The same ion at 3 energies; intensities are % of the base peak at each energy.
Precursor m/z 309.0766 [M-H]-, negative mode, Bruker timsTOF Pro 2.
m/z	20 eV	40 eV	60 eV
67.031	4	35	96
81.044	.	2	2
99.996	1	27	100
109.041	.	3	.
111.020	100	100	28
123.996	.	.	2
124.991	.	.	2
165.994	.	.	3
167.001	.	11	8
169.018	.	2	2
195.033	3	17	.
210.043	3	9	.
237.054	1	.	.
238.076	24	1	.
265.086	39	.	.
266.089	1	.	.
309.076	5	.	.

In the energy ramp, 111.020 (C4H3N2O2-) starts as the base peak and 99.996 (C4H3ClN-) ends as it.
Annotate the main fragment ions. 265.086 C12H14ClN4O-, 167.001 C7H4ClN2O-, 111.020 C4H3N2O2-, 99.996 C4H3ClN-, 67.031 C3H3N2-
Formula: C13H15ClN4O3
Structure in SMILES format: n1(CCNC(=O)c2cc(Cl)cn2CC)cnc(C(=O)O)c1
Identified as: 1-{2-[(4-chloro-1-ethyl-1H-pyrrol-2-yl)formamido]ethyl}-1H-imidazole-4-carboxylic acid
